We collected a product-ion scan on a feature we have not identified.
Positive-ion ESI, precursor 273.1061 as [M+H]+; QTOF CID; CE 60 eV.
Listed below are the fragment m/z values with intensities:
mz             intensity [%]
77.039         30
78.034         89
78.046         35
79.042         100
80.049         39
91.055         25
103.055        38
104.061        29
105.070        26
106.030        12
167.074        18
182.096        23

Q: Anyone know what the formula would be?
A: C15H16N2OS
Q: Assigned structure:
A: CSCc1cccc(CNC(=O)c2ccncc2)c1
